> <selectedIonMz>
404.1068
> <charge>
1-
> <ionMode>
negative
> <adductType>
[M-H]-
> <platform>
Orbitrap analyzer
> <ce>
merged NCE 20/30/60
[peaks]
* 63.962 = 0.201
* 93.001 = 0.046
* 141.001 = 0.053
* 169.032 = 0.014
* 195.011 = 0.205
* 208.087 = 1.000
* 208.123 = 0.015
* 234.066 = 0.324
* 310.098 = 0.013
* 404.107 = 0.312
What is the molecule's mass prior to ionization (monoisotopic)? 405.1147. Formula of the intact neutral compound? C22H19N3O3S. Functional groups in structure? amide; sulfone; benzene ring; imidazole. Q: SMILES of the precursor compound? CCS(=O)(=O)c1ccccc1C(=O)Nc1ccccc1-c1nc2ccccc2[nH]1.
